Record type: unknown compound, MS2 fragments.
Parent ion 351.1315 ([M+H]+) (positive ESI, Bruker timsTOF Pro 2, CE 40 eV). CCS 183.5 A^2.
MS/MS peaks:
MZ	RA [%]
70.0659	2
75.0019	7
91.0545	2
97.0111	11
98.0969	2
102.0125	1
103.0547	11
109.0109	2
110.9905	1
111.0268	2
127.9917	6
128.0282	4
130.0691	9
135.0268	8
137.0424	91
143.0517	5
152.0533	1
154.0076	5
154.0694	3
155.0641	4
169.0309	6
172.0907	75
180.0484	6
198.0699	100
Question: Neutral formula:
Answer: C16H22N4OS2
Question: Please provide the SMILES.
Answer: CCC(CC)c1nnc(NC(=O)N2CCCC2c2cccs2)s1
